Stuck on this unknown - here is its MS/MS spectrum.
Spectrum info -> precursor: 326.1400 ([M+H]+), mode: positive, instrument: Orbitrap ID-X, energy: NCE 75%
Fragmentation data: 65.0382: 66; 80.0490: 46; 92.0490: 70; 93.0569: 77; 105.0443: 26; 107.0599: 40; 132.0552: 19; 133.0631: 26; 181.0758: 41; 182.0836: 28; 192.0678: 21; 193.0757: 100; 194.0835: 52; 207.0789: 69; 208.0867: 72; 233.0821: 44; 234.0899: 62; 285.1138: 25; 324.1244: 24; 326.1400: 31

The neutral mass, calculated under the [M+H]+ assumption, is 326.1400 - 1.0073 = 325.1327 Da.
Tolerance 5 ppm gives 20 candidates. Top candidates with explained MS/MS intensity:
C20H15N5 -0.1 ppm, 100%
C12H16F5N5 +0.4 ppm, 85%
C12H19N7O2S +1.9 ppm, 81%
C17H16FN5O -3.6 ppm, 100%
Fragment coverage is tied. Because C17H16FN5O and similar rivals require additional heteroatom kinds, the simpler C20H15N5 is chosen (-0.1 ppm; RDBE 16).
Interpreting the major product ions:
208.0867 C13H10N3+, loss of C7H6N2
207.0789 C13H9N3+, loss of C7H7N2
193.0757 C13H9N2+, loss of C7H7N3
93.0569 C6H7N+, loss of C14H9N4
92.0490 C6H6N+, loss of C14H10N4
Assign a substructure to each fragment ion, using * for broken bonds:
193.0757 *c1cccc(-c2nc3ccccc3[nH]2)c1
93.0569 *Nc1cccc(*)c1
92.0490 *Nc1cccc(*)c1
Solution: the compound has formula C20H15N5 and SMILES c1cc(Nc2nc3ccccc3[nH]2)cc(-c2nc3ccccc3[nH]2)c1.
